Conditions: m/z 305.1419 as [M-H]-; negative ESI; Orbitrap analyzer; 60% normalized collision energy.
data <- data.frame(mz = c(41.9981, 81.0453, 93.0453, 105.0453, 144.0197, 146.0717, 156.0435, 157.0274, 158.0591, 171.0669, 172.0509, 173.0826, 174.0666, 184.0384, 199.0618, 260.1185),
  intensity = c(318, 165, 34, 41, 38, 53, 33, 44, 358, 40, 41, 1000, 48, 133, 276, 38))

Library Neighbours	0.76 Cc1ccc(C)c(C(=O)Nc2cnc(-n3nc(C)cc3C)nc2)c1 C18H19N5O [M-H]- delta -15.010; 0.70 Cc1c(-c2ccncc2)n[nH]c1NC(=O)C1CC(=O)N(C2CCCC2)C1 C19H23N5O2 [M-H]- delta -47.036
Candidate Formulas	C7H21ClF2N8O (-1.0 ppm), C10H22F4N4S (-3.1 ppm), C18H18N4O (+3.6 ppm); 15 CHNOPSFCl formulas within 5 ppm
Formula	C18H18N4O
Diagnostic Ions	41.9981 = cyanate
Groups	amide, benzene ring, pyridine, imidazole
Smiles	Cc1ccc(C)c(C(=O)Nc2ccc(-n3ccnc3C)nc2)c1
